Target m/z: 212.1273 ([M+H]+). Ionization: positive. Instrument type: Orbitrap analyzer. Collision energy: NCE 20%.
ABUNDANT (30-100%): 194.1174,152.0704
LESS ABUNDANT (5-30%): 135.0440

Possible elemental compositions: C6H18ClN5O (+0.2 ppm), C5H18N5O2P (+1.0 ppm), C9H19F2NS (-2.9 ppm), C11H17NO3 (-3.9 ppm). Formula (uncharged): C11H17NO3. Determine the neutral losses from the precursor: H2O (water) to 194.1174. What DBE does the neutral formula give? 4. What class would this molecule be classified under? Benzenediols. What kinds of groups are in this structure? phenol, alcohol, secondary amine, benzene ring. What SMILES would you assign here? CC(C)NCC(O)c1ccc(O)c(O)c1. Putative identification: Isoproterenol.
